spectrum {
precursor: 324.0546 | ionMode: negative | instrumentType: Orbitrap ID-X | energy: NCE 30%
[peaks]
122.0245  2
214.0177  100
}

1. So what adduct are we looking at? [M-H]-
2. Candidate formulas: C14H15NO6S (-0.4 ppm), C7H18ClF2N5OS2 (+2.9 ppm), C6H15Cl2F2N7O2 (-4.2 ppm); 38 CHNOPSFCl formulas within 5 ppm
3. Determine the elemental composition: C14H15NO6S
4. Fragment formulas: 214.0177 C8H8NO4S-
5. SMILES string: O=C(O)C1C=CC(NS(=O)(=O)c2ccc3c(c2)OCCO3)C1
